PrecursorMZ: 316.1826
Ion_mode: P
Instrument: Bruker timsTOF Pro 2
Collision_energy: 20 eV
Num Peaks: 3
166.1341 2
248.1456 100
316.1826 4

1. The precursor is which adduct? [M+H]+
2. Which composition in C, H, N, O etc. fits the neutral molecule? C18H22FN3O
3. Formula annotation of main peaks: 248.1456 C15H19FNO+
4. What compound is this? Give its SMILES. O=C(CCc1ccccc1F)N1CCCCC1Cn1cccn1
